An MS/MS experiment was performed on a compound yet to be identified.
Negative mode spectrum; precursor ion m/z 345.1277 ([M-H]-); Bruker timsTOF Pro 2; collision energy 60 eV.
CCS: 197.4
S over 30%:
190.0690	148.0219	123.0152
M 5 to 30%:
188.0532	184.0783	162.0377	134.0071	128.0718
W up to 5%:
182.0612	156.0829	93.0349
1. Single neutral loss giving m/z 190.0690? C7H9NO3
2. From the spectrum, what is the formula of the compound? C18H22N2O3S
3. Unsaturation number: 9
4. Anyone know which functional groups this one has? carboxylic acid; amide; benzene ring; pyrrolidine; thiazole
5. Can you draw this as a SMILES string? CC1(C(=O)O)CCN(C(=O)CCCCc2nc3ccccc3s2)C1
